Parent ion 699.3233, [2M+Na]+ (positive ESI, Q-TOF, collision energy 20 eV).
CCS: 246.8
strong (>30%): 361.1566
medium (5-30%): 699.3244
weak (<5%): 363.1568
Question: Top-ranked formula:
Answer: C17H26N2O3S
